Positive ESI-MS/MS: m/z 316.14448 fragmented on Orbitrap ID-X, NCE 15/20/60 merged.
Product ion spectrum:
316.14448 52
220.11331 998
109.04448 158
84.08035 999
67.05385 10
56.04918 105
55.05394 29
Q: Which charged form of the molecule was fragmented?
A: [M+H]+
Q: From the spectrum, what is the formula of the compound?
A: C17H18FN3O2
Q: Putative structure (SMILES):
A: O=C(Cc1ccc(F)cc1)N1CCCC(Oc2cnccn2)C1
